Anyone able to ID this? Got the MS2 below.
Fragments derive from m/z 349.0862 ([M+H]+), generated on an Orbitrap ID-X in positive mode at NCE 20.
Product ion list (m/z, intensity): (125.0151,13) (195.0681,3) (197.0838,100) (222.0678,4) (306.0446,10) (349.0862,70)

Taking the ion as [M+H]+, the neutral mass is 349.0862 - 1.0073 = 348.0789 Da.
Of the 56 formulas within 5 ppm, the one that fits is C18H18Cl2N2O (-2.0 ppm, RDBE 10).
Assigned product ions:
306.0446 C16H14Cl2NO+, loss of C2H5N
222.0678 C12H13ClNO+, loss of C6H6ClN
197.0838 C10H14ClN2+, loss of C8H5ClO
125.0151 C7H6Cl+, loss of C11H13ClN2O; chlorobenzyl
Answer: C18H18Cl2N2O, c1cc(N2CCN(C(=O)Cc3ccc(Cl)cc3)CC2)ccc1Cl
